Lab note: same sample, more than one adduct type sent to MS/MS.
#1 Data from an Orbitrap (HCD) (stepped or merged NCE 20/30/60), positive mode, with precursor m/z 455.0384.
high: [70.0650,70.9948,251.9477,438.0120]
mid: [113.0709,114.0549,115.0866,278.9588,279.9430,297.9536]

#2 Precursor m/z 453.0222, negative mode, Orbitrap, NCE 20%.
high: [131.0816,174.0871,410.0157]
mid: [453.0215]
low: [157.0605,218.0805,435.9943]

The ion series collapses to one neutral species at 454.0311 from 455.0384 as [M+H]+, 454.0295 from 453.0222 as [M-H]-.
Q: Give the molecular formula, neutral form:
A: C17H19BrN4O4S
Q: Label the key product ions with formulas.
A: from the [M-H]- precursor, 410.0157 C16H17BrN3O3S-; 174.0871 C6H12N3O3-; 157.0605 C6H9N2O3-; 131.0816 C5H11N2O2-
Q: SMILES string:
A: OC(=O)C(CCCNC(N)=O)NC(=O)Cc1csc(-c2cccc(Br)c2)n1
